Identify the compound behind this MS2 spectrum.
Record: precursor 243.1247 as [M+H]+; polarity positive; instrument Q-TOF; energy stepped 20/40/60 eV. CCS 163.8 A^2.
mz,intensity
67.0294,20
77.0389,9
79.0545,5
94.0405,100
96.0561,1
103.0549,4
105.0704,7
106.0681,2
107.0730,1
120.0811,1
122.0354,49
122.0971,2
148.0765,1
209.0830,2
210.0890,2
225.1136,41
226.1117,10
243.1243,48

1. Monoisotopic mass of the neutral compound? 242.1168
2. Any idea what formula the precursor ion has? C13H15N4O+
3. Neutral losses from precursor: H2O (water) to 225.1136
4. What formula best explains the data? C13H14N4O
5. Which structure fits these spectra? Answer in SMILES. Cc1ccc(NC(=O)c2nccnc2N)cc1C
